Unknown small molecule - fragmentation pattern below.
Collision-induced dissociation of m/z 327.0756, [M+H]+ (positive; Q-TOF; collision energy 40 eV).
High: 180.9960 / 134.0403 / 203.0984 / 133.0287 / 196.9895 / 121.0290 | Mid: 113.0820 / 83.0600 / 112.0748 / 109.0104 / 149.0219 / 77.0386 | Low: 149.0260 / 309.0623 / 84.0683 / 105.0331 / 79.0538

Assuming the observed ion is [M+H]+, M is 327.0756 - 1.0073 = 326.0683 Da.
Accurate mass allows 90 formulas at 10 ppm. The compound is C12H14N4O5S (-0.5 ppm, 8 rings plus double bonds).
Peak-by-peak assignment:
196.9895 C8H5O4S+, loss of C4H10N4O
180.9960 C8H5O3S+, loss of C4H10N4O2
133.0287 C8H5O2+, loss of C4H10N4O3S
121.0290 C7H5O2+, loss of C5H10N4O3S
113.0820 C4H9N4+, loss of C8H6O5S
Substructure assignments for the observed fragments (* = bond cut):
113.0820 *Nc1nnn(C)c1C
Pretty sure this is 3-[(1,5-dimethyl-1H-1,2,3-triazol-4-yl)sulfamoyl]-2-hydroxy-5-methylbenzoic acid, C12H14N4O5S, SMILES Cc1cc(C(=O)O)c(O)c(S(=O)(=O)Nc2nnn(C)c2C)c1.
